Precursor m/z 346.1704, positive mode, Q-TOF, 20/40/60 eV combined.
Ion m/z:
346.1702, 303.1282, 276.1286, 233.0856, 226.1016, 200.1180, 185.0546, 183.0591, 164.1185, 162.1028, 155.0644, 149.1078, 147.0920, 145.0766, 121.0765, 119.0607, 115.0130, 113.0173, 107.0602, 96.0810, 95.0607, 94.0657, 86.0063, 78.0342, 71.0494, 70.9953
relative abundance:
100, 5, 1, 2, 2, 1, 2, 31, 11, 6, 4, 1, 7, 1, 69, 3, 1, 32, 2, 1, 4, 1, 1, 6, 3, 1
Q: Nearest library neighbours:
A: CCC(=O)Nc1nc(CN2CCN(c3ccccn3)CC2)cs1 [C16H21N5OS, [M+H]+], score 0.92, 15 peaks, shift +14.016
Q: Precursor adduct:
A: [M+H]+
Q: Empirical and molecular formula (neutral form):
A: C17H23N5OS
Q: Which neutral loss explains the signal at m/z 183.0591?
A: C9H13N3
Q: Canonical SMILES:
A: CC(C)C(=O)Nc1nc(CN2CCN(c3ccccn3)CC2)cs1
